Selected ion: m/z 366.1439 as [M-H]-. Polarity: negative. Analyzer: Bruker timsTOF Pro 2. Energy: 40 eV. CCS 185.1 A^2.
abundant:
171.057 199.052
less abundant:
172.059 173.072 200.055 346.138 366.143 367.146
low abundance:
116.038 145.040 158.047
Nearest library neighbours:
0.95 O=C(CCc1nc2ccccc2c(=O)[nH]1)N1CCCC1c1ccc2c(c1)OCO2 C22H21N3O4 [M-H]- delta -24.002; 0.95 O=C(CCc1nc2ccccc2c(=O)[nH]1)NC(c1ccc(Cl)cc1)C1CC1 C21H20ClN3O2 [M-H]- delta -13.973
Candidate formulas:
C11H20F3N9S (-0.7 ppm), C18H20F3N3O2 (+1.1 ppm), C17H26N3O2PS (+7.7 ppm), C14H27Cl2N5O2 (-8.2 ppm), C8H24ClF2N9OS (+8.3 ppm); 76 CHNOPSFCl formulas within 10 ppm
Which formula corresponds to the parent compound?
C18H20F3N3O2
Main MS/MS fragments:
346.138 C18H18F2N3O2-; 199.052 C11H7N2O2-; 173.072 C10H9N2O-; 171.057 C10H7N2O-
double_bond_equivalents:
9
Predicted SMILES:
O=C(CCc1nc2ccccc2c(=O)[nH]1)NC1CCCC(C(F)(F)F)C1
